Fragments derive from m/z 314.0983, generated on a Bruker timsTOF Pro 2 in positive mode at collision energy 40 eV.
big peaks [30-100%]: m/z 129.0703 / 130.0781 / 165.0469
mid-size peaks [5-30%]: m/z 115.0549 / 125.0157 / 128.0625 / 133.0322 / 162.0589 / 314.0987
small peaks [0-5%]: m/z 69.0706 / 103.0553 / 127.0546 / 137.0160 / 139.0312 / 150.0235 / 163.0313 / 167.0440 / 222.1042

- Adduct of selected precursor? [M+H]+
- How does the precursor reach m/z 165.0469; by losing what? C5H11NO2S
- Notable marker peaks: 125.0157 = chlorobenzyl
- Give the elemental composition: C15H20ClNO2S
- Structure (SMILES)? O=S1(=O)CCC(CN2CCCC2c2ccccc2Cl)C1
